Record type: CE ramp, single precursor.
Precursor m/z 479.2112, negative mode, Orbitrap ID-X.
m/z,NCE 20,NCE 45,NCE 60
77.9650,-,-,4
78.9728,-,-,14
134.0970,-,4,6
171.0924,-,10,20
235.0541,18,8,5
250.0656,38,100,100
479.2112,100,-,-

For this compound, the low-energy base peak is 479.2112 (C26H31N4O3S-) and the high-energy base peak is 250.0656 (C11H12N3O2S-).
Q: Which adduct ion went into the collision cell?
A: [M-H]-
Q: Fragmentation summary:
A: 250.0656 C11H12N3O2S-; 235.0541 C11H11N2O2S-; 78.9728 HNO2S-
Q: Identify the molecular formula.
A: C26H32N4O3S
Q: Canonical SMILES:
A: Cc1cc(C)c(NC(=O)C2CCN(S(=O)(=O)c3c(C)nn(-c4ccccc4)c3C)CC2)c(C)c1
Q: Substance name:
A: 1-[(3,5-DIMETHYL-1-PHENYL-1H-PYRAZOL-4-YL)SULFONYL]-N-(2,4,6-TRIMETHYLPHENYL)PIPERIDINE-4-CARBOXAMIDE
